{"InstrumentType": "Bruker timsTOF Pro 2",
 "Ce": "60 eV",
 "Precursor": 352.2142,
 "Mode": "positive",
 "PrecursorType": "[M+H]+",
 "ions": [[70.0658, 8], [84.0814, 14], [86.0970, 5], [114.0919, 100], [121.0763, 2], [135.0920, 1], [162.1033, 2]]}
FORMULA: C20H25N5O
RDBE: 11
GROUPS: tertiary amine, aniline nitrogen, benzene ring, morpholine, pyrazole, pyrimidine
SMILES: Cc1cc(NCCN2CCOCC2)n2nc(-c3ccccc3)c(C)c2n1
